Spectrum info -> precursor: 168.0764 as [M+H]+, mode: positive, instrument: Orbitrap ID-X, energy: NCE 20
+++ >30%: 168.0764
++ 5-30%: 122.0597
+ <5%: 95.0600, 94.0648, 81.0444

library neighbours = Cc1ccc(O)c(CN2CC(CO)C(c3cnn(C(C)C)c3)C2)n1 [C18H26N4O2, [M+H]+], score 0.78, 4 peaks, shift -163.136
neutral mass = 167.0695
formula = C7H9N3O2
precursor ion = C7H10N3O2+
smiles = CN(C)c1ccc(C(=O)O)nn1
name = 6-(dimethylamino)pyridazine-3-carboxylic acid
